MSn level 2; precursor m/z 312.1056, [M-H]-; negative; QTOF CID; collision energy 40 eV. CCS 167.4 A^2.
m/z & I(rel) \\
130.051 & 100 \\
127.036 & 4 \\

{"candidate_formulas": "C15H17F2NO4 (+1.0 ppm), C8H17F2N7O2S (-1.2 ppm), C10H17F6NO3 (+5.2 ppm), C12H21F2NO4S (-9.8 ppm); 41 CHNOPSFCl formulas within 10 ppm", "formula": "C15H17F2NO4", "fragments": "130.051 C5H8NO3-, 127.036 C7H5F2-", "rdbe": "7", "groups": "carboxylic acid, amide, benzene ring, morpholine, aryl fluoride", "smiles": "O=C(O)C1CN(C(=O)CCCc2ccc(F)c(F)c2)CCO1", "name": "4-[4-(3,4-difluorophenyl)butanoyl]morpholine-2-carboxylic acid"}
